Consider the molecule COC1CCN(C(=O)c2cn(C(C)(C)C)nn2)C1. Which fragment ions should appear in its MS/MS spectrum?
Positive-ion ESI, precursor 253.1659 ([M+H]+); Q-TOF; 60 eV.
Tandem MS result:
|Peak m/z|norm. int.|annotation|
|-----|-----|-----|
|68.0503|206|C4H6N+|
|70.0292|231|C3H4NO+|
|70.0660|181|C4H8N+|
|80.0502|302|C5H6N+|
|82.0654|69|C5H8N+|
|92.0501|255||
|96.0194|999|C3H2N3O+|
|100.0400|237|C4H6NO2+|
|100.0765|166|C5H10NO+|
|108.0448|101|C6H6NO+|
|109.0759|68|C6H9N2+|
|110.0843|102||
